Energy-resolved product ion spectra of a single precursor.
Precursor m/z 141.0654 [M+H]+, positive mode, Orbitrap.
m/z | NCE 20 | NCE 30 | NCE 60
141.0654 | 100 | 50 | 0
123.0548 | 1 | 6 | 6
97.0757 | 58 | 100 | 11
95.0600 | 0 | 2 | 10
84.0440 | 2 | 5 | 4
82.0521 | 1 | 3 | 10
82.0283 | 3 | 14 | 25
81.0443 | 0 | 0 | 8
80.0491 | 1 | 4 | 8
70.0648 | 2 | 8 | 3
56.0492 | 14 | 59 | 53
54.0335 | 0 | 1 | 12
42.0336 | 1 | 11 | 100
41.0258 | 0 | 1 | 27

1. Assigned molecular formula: C6H8N2O2
2. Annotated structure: Cc1nn(C)cc1C(=O)O
